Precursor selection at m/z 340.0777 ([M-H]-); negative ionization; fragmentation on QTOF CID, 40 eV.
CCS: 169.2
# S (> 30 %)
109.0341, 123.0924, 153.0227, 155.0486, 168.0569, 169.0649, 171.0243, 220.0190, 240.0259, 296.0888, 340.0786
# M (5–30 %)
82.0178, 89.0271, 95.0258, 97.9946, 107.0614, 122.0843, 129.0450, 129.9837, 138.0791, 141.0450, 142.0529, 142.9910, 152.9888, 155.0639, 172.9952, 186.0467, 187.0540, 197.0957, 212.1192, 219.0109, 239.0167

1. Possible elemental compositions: C14H16FN3O4S (+1.2 ppm), C11H14F3N3O6 (+4.4 ppm), C8H16ClF4N5O3 (-8.2 ppm); 83 CHNOPSFCl formulas within 10 ppm
2. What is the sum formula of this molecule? C14H16FN3O4S
3. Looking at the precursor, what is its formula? C14H15FN3O4S-
4. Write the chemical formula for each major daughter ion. 296.0888 C13H15FN3O2S-; 220.0190 C9H6N3O2S-; 123.0924 C7H11N2-
5. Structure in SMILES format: CC(C)Cn1cnc(S(=O)(=O)Nc2ccc(C(=O)O)cc2F)c1
